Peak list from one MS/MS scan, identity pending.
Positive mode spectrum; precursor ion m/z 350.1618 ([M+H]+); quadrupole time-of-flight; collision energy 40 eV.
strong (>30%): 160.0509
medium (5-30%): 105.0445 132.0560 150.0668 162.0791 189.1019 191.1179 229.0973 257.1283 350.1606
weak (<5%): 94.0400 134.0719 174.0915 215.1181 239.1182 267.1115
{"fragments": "191.1179 C11H15N2O+, 189.1019 C11H13N2O+, 160.0509 C8H6N3O+, 132.0560 C7H6N3+", "formula": "C19H19N5O2", "groups": "amide, lactam, benzene ring, pyrazole, pyrimidine", "smiles": "CCN1C(=O)CCc2cc(NC(=O)c3cn4nccc4nc3C)ccc21"}
